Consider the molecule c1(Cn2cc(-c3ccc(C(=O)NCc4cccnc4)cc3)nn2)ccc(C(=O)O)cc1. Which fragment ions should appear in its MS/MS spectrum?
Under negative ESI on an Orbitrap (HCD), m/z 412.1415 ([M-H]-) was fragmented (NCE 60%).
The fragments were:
strong (>30%): 115.042 [C8H5N-] 223.087 278.105 [C15H12N5O-]
medium (5-30%): 41.998 [CNO-] 89.039 [C7H5-] 131.037 143.037 180.082 251.093
weak (<5%): 116.050 [C8H6N-]
